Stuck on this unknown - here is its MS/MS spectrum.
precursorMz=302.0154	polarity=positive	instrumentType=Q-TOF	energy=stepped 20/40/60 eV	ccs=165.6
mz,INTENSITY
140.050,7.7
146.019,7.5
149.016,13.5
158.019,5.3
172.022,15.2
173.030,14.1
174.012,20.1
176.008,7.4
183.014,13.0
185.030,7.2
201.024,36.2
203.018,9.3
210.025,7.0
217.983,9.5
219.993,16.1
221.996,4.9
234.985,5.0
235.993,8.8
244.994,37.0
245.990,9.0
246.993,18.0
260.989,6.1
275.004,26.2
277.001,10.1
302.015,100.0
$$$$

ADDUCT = [M+H]+
FORMULA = C14H8ClN3OS
SMILES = N#CCn1cnc2scc(-c3ccc(Cl)cc3)c2c1=O
